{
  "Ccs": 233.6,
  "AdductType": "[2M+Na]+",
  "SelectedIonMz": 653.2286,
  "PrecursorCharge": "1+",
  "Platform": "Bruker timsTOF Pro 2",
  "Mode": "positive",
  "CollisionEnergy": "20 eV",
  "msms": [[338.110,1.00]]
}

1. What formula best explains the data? C14H16F3N3O2
2. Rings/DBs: 7
